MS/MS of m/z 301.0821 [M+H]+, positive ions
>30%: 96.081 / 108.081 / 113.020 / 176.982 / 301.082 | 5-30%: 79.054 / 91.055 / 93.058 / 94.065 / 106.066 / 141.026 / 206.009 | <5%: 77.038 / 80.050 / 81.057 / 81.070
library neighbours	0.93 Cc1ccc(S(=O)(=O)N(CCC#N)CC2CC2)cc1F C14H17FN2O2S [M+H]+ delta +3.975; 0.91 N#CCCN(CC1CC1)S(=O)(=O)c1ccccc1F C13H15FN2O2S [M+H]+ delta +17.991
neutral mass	300.0744
candidate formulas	C13H14F2N2O2S (+1.4 ppm), C12H13FN2O6 (-3.1 ppm), C8H15ClF2N6S (+4.2 ppm); 53 CHNOPSFCl formulas within 10 ppm
formula	C13H14F2N2O2S
precursor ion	C13H15F2N2O2S+
rdbe	7
smiles	N#CCCN(CC1CC1)S(=O)(=O)c1cccc(F)c1F
instrument	Bruker timsTOF Pro 2
collision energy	20/40/60 eV combined
ccs	160.7
